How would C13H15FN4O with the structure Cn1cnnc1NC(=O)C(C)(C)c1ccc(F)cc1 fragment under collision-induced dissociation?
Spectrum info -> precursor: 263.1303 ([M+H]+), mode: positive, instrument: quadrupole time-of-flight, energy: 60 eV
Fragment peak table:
mz,intensity,formula
83.0291,113,
97.0445,22,C6H6F+
99.0668,57,C3H7N4+
109.0450,999,C7H6F+
Ion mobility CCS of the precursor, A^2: 157.4
